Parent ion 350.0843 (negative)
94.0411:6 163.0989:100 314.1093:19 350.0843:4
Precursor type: [M-H]-. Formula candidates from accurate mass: C15H17F4NO2S (-0.1 ppm), C13H14FN7O2S (+0.6 ppm), C15H18ClN5OS (-1.4 ppm); 101 CHNOPSFCl formulas within 10 ppm. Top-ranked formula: C15H18ClN5OS. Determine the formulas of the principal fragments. 314.1093 C15H16N5OS-; 163.0989 C8H11N4-; 94.0411 C4H4N3-. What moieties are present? urea; piperazine; thiophene; aryl chloride. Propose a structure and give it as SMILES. O=C(NCCc1ccc(Cl)s1)N1CCN(c2cnccn2)CC1. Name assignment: N-[2-(5-chlorothiophen-2-yl)ethyl]-4-(pyrazin-2-yl)piperazine-1-carboxamide. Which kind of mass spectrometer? Bruker timsTOF Pro 2. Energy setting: 20 eV. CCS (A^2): 185.8.
